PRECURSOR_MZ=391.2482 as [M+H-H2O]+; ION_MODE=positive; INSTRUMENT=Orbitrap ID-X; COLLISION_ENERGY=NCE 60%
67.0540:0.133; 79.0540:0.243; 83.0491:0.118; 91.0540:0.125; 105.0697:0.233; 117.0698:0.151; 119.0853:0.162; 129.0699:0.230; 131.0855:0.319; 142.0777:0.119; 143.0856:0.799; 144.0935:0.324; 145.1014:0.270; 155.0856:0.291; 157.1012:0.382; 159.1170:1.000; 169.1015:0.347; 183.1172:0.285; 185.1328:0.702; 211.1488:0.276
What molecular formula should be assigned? C23H36O6
Name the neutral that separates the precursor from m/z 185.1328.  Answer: C9H18O5
RDBE: 6
Which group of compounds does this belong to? Hydroxy acids and derivatives / Medium-chain hydroxy acids and derivatives
Annotation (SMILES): CCC(C)C(=O)OC1CCC=C2C=CC(C)C(CCC(O)CC(O)CC(=O)O)C21
Common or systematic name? Mevinic acid
What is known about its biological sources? Penicillium javanicum, Penicillium citrinum
